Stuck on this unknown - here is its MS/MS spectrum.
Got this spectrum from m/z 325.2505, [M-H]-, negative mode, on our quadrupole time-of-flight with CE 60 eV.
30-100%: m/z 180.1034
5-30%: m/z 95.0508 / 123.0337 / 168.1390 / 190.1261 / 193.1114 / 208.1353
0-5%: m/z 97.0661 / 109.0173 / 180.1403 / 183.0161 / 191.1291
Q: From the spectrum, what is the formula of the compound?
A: C18H34N2O3
Q: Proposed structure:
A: C(C)(C)(C)CNC(=O)CC1(C(=O)NCC(C)(C)C)CCOCC1
Q: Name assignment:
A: N-(2,2-dimethylpropyl)-4-{[(2,2-dimethylpropyl)carbamoyl]methyl}oxane-4-carboxamide
